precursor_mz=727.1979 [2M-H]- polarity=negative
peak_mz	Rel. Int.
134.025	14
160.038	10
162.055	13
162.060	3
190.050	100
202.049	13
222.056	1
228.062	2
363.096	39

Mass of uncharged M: 364.1035. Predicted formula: C18H15F3N2O3. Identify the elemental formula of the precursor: C36H29F6N4O6-. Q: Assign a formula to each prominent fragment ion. 363.096 C18H14F3N2O3-, 190.050 C10H8NO3-, 160.038 C7H5F3N-, 134.025 C7H4NO2-. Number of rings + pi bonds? 11. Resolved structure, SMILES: C1C(C(=O)Nc2ccc(O)cc2)CC(=O)N1c1cccc(C(F)(F)F)c1. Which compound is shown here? N-(4-hydroxyphenyl)-5-oxo-1-[3-(trifluoromethyl)phenyl]pyrrolidine-3-carboxamide. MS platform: Bruker timsTOF Pro 2. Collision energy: 60 eV. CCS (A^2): 261.0.
